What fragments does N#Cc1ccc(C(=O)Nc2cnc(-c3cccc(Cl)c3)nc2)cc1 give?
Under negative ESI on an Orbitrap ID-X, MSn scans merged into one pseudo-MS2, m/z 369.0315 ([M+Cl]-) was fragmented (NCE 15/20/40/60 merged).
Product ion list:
Abundant (>30%) at m/z 333.0547 [C18H10ClN4O-], 102.0348 [C7H4N-].
Less abundant (5-30%) at m/z 230.0125 [C11H5ClN3O-], 115.0302 [C7H3N2-].
Low abundance (<5%) at m/z 41.9983 [CNO-], 175.0068, 305.0601 [C17H10ClN4-], 315.0439 [C18H8ClN4-].
